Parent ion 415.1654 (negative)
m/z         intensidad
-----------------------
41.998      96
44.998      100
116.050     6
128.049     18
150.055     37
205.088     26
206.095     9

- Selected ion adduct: [M+HCOO]-
- Assigned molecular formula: C24H22N2O2
- Parent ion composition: C25H23N2O4-
- Annotated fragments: 150.055 C8H8NO2-, 128.049 C9H6N-, 116.050 C8H6N-, 41.998 CNO-
- Precursor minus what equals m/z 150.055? C17H15NO2
- Key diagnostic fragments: 41.998 = cyanate
- What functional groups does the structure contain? amide, methoxy, benzene ring, indole
- SMILES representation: COc1ccc(C(=O)NCC(c2ccccc2)c2c[nH]c3ccccc23)cc1
- MS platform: Orbitrap ID-X
- CE: 60% (normalized)
